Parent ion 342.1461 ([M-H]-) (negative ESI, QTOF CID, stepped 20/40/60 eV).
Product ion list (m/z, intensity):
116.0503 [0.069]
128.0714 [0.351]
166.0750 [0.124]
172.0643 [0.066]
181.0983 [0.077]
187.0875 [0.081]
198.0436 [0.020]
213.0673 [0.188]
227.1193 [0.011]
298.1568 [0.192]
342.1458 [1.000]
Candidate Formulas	C18H21N3O4 (+0.5 ppm), C11H21N9O2S (-1.5 ppm), C19H17N7 (-3.4 ppm); 51 CHNOPSFCl formulas within 10 ppm
Formula	C18H21N3O4
Fragments	298.1568 C17H20N3O2-; 213.0673 C12H9N2O2-; 187.0875 C11H11N2O-; 166.0750 C8H10N2O2-; 128.0714 C6H10NO2-
Groups	carboxylic acid, amide, nitrile, benzene ring, piperidine
Name	1-(2-{1-[3-(cyanomethyl)phenyl]-N-methylformamido}acetyl)piperidine-3-carboxylic acid
Smiles	CN(CC(=O)N1CCCC(C(=O)O)C1)C(=O)c1cccc(CC#N)c1
